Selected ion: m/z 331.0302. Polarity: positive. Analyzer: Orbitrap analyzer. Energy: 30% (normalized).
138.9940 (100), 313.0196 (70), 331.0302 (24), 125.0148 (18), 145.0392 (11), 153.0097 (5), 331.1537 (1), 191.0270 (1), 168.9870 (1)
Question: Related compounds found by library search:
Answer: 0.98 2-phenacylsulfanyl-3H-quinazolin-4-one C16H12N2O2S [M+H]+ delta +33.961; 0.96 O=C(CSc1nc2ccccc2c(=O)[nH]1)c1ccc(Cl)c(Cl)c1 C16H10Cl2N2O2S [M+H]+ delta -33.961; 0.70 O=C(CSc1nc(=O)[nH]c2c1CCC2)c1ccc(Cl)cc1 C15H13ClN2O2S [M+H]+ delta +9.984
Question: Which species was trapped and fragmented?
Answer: [M+H]+
Question: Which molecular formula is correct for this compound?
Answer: C16H11ClN2O2S
Question: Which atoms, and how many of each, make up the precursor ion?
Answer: C16H12ClN2O2S+
Question: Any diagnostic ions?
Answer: 125.0148 = chlorobenzyl
Question: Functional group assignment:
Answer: ketone, thioether, benzene ring, pyrimidine, aryl chloride
Question: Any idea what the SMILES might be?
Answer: O=C(CSc1nc(=O)c2ccccc2[nH]1)c1ccc(Cl)cc1
